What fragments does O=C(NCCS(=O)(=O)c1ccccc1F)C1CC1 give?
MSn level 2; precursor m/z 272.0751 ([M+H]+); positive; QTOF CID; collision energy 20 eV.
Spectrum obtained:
HIGH [over 30%]: 204.0494 [C8H11FNO2S+]
MID [5 to 30%]: 69.0337 [C4H5O+] / 206.0466 / 272.0757 [C12H15FNO3S+]
LOW [up to 5%]: 112.0758 [C6H10NO+] / 187.0231 [C8H8FO2S+] / 254.0649 [C12H13FNO2S+]
